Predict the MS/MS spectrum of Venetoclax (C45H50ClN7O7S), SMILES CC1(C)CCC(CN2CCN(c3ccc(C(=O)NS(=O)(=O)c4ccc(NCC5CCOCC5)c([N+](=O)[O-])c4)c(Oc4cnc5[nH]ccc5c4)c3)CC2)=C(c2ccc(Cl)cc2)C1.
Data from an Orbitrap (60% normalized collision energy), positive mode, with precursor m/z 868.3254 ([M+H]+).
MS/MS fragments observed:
**LARGE (above 30% of base peak)** 69.0697 [C5H9+] 128.0619 142.0777 163.0309 177.0468 321.1356
**MEDIUM (5-30%)** 115.0540 125.0150 [C7H6Cl+] 141.0699 145.0649 151.0310 159.0804 165.0468 252.1134 264.0774 278.0934
